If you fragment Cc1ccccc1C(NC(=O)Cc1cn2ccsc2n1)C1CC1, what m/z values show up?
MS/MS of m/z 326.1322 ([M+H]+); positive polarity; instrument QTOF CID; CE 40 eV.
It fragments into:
MAJOR [> 30 %] | 145.1017 [C11H13+] 105.0701 [C8H9+] 130.0781 [C10H10+] 117.0702 [C9H9+]
MODERATE [5–30 %] | 91.0544 [C7H7+] 143.0858 [C11H11+] 129.0698 [C10H9+] 115.0545 [C9H7+] 137.0170 [C6H5N2S+] 128.0623 [C10H8+]
MINOR [≤ 5 %] | 103.0541 [C8H7+] 165.0126 [C7H5N2OS+]
Ion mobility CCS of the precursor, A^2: 183.5
